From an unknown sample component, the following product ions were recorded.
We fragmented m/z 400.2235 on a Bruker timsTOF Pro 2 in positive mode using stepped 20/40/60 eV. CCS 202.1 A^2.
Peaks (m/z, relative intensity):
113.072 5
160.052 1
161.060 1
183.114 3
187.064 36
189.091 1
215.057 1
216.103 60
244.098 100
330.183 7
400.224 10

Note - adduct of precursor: [M+H]+
Which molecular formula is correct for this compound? C22H29N3O4
Compound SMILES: CCOc1cc2c(c3[nH]c(C(=O)N4CCN(C(=O)C(C)C)CC4)cc13)OC(C)C2
